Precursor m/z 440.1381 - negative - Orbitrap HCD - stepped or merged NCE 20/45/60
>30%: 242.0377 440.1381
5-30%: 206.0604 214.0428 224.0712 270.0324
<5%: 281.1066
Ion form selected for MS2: [M-H]-. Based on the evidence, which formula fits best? C23H24ClN3O4. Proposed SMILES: n1cccc(C2C(=C(O)c3ccc(Cl)cc3)C(=O)C(=O)N2CCCN2CCOCC2)c1.
